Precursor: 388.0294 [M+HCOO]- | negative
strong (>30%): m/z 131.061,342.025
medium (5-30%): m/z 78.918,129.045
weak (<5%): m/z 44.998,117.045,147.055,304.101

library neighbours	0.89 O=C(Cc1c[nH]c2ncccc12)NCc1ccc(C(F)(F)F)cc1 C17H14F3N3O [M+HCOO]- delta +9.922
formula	C16H14BrN3O
fragments	131.061 C8H7N2-; 129.045 C8H5N2-; 117.045 C7H5N2-; 78.918 Br-
smiles	O=C(Cc1c[nH]c2ncccc12)NCc1cccc(Br)c1
name	N-[(3-BROMOPHENYL)METHYL]-2-{1H-PYRROLO[2,3-B]PYRIDIN-3-YL}ACETAMIDE
instrument	Orbitrap ID-X
collision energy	NCE 15/20/60 merged
